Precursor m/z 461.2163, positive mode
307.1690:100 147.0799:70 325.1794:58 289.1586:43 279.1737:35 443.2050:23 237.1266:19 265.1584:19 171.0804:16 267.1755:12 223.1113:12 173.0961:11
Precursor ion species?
[M+H]+
Possible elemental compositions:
C25H32O8 (-1.5 ppm), C19H28ClF3N8 (+2.8 ppm), C22H33FO9 (-4.0 ppm); 92 CHNOPSFCl formulas within 5 ppm
Provide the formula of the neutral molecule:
C25H32O8
What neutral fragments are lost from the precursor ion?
H2O (water) to 443.2050
Can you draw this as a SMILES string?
CC12C=CC(=O)C=C1CCC1C2C(O)CC2(C)C1CCC2(O)C(=O)COC(=O)CCC(=O)O
Which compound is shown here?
Prednisolone hemisuccinate
MS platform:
Orbitrap ID-X
CE:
NCE 15
